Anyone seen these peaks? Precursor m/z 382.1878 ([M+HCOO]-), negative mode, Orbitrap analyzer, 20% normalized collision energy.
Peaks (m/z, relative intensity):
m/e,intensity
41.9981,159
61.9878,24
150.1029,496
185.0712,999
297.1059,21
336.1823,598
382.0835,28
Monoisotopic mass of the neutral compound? 337.1903
Which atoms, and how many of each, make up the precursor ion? C20H24N5O3-
Write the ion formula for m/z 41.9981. CNO-
Which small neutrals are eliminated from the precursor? CH2O2 (formic acid from the adduct) to 336.1823
Q: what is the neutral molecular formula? C19H23N5O
Calculate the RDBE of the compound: 11
Structure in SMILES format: c1(CCNC(=O)N2CCCCC2c2ncc[nH]2)c[nH]c2ccccc12
